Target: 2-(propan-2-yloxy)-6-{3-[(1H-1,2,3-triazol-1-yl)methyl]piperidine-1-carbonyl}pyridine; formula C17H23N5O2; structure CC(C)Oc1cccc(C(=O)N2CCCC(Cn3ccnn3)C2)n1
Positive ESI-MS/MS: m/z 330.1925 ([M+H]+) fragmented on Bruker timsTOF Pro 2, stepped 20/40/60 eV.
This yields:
strong | 94.0294,122.0243,219.1135,288.1461
medium | 66.0350,98.0972,163.0509,205.0981,230.1295,260.1400,330.1931
